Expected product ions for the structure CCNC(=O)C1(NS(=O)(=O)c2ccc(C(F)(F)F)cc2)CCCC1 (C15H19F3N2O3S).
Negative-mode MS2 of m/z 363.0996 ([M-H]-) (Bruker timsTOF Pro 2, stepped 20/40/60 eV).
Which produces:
s (above 30% of base peak) at m/z 363.101.
m (5-30%) at m/z 224.000; 160.038; 299.137; 226.085; 145.027.
w (below 5%) at m/z 208.989.
Ion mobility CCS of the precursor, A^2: 177.9
